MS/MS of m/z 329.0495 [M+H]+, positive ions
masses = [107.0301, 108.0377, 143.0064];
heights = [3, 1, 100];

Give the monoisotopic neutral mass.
328.0415
Which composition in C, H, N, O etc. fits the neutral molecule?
C17H10ClFN2O2
Q: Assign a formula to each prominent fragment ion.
143.0064 C7H5ClF+
Proposed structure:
c12ncn(Cc3ccc(F)cc3Cl)c(=O)c1oc1ccccc12
Instrument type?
Bruker timsTOF Pro 2
Energy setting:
40 eV
CCS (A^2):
171.9
